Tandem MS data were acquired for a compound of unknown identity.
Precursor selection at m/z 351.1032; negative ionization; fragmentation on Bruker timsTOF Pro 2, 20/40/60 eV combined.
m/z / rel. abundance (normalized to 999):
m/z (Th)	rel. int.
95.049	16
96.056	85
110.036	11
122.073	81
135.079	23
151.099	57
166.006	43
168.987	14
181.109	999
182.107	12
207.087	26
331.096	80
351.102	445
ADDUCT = [M-H]-
NEUTRAL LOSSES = FH (hydrogen fluoride) to 331.096
FORMULA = C16H18ClFN4O2
SMILES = Cc1nnc(C2OCCC2CNC(=O)Cc2cccc(Cl)c2F)[nH]1
